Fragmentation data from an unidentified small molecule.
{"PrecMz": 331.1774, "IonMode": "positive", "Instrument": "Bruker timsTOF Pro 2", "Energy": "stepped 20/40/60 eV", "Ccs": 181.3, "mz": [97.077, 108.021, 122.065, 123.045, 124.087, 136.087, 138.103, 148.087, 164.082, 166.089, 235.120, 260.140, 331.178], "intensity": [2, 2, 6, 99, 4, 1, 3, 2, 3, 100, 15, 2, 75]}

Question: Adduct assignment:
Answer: [M+H]+
Question: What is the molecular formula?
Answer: C17H22N4O3
Question: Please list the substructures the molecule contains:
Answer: amide, aniline nitrogen, morpholine, furan, pyrimidine
Question: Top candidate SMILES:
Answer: CCc1ccc(C(=O)N2CCOC(c3ccnc(N(C)C)n3)C2)o1
